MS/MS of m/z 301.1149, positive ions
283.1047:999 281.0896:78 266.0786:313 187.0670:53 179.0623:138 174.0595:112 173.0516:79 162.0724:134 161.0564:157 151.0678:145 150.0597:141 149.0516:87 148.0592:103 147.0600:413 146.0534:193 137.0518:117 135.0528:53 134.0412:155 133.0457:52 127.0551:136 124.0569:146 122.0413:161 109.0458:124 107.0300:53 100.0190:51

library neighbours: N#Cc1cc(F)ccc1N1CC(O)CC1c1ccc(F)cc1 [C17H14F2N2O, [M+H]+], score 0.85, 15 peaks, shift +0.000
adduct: [M+H]+
formula: C17H14F2N2O
fragments: 283.1047 C17H13F2N2+; 266.0786 C17H10F2N+; 187.0670 C11H8FN2+; 179.0623 C9H8FN2O+; 147.0600 C10H8F+
smiles: N#Cc1c(F)cccc1N1CC(O)CC1c1cccc(F)c1
instrument: Bruker timsTOF Pro 2
collision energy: stepped 20/40/60 eV
ccs: 162.8
